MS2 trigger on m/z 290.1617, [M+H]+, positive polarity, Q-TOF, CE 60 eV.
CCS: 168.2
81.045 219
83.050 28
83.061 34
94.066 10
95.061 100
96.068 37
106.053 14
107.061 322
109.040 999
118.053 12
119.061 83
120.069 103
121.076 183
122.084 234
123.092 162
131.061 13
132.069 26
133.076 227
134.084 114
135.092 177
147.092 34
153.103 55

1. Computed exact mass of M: 289.1539
2. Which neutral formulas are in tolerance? C9H22F3N5S (-1.3 ppm), C14H19N5O2 (+1.9 ppm), C11H23ClF3N3 (+4.0 ppm); 12 CHNOPSFCl formulas within 10 ppm
3. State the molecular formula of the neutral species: C14H19N5O2
4. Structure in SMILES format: Cc1nc(C(=O)NCC2CCOC2c2nccn2C)c[nH]1
